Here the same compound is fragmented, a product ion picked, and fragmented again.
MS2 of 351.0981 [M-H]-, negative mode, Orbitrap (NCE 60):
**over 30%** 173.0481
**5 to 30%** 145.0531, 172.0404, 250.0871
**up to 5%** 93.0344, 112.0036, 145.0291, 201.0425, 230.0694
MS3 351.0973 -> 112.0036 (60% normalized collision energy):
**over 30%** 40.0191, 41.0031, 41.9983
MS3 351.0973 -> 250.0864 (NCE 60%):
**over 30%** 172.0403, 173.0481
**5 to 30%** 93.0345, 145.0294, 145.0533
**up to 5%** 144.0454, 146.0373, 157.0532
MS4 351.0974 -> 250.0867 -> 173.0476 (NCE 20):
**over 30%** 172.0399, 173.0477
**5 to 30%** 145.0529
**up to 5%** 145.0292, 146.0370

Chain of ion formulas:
C19H15N2O5- -(C3H3NO3)-> C16H12NO2- -(C6H5)-> C10H7NO2-
formula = C19H16N2O5
class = Amino acids, peptides, and analogues
smiles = Cc1nc(C(=O)NCC(=O)O)c(O)c2ccc(Oc3ccccc3)cc12
name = Roxadustat
